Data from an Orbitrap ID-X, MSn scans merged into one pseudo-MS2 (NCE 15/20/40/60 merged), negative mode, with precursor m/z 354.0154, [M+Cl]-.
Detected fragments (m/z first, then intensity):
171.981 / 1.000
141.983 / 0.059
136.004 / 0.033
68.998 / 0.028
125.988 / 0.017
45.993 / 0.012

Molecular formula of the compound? C12H14ClNO7. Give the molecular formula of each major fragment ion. 171.981 C6H3ClNO3-; 136.004 C6H2NO3-. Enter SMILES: C1(Oc2ccc([N+](=O)[O-])cc2Cl)OC(C)C(O)C(O)C1O.
